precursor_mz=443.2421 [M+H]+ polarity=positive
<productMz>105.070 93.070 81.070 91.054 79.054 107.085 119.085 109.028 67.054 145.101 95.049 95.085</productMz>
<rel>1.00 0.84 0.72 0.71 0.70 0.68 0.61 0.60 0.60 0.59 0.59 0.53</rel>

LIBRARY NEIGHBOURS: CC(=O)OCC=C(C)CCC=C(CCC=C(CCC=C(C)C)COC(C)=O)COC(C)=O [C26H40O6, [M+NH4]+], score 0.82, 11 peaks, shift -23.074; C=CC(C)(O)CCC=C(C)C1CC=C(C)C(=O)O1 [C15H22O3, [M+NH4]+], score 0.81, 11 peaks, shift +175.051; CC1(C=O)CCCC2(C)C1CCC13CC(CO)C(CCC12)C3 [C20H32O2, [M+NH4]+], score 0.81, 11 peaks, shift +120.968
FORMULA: C26H34O6
FRAGMENTS: 119.085 C9H11+, 109.028 C6H5O2+, 107.085 C8H11+, 105.070 C8H9+, 93.070 C7H9+, 91.054 C7H7+, 81.070 C6H9+, 79.054 C6H7+
CLASS: Steroids and steroid derivatives / Steroid lactones
SMILES: C12OC13C1CCC4CC(O)CCC4(C)C1CCC3(C)C(c1ccc(=O)oc1)C2OC(C)=O
NAME: Cinobufagin
REPORTED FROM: Bufo bufo, Bufo gargarizans
INSTRUMENT: Orbitrap ID-X
COLLISION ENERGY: NCE 60%
